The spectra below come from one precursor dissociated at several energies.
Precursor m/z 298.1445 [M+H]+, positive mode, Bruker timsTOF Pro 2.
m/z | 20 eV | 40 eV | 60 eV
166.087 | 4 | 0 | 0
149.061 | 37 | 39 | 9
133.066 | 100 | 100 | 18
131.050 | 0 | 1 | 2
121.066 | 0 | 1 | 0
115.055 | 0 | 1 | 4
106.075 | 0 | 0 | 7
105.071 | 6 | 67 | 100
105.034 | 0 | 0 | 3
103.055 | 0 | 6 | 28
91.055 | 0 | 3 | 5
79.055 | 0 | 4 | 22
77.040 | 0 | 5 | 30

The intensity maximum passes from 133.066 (C9H9O+) at low energy to 105.071 (C8H9+) at high energy.
{"fragments": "149.061 C9H9O2+, 133.066 C9H9O+, 105.071 C8H9+, 103.055 C8H7+, 79.055 C6H7+, 77.040 C6H5+", "formula": "C18H19NO3", "name": "N-[(2,3-dihydro-1,4-benzodioxin-5-yl)methyl]-3,4-dihydro-2H-1-benzopyran-4-amine", "smiles": "c1ccc2c(c1)OCCC2NCc1cccc2c1OCCO2"}
